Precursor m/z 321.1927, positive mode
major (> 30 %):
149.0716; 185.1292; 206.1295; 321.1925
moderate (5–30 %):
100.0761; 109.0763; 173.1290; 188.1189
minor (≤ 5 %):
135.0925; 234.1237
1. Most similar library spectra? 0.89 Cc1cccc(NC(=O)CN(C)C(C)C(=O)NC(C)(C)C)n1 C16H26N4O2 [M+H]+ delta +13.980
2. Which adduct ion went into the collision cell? [M+H]+
3. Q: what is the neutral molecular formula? C16H24N4O3
4. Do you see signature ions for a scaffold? 100.0761 = methylene-morpholinium
5. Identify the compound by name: 2-{methyl[1-(morpholin-4-yl)-1-oxopropan-2-yl]amino}-N-(6-methylpyridin-2-yl)acetamide
6. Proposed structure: Cc1cccc(NC(=O)CN(C)C(C)C(=O)N2CCOCC2)n1
7. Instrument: Bruker timsTOF Pro 2
8. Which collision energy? 20 eV
9. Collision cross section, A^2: 177.0
